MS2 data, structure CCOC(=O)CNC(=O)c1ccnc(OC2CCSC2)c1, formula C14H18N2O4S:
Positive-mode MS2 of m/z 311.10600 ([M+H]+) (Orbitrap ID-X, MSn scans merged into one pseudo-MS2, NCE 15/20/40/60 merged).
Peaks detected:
large: [87.02588]
medium: [151.05012 122.02357 225.08706 95.03649 44.97916 94.02864]
small: [311.10639 85.01031 53.03834 179.04505 58.99475]
